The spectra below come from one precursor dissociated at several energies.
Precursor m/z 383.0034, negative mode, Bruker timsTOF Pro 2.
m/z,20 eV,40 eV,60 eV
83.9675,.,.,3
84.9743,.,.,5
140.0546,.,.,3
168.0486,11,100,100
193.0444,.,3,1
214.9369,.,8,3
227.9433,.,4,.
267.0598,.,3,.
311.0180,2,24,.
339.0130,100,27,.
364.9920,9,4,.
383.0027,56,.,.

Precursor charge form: [M-H]-. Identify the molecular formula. C16H14Cl2N2O3S. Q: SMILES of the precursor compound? O=C(O)C1CCCCN1C(=O)c1csc(-c2ccc(Cl)c(Cl)c2)n1.
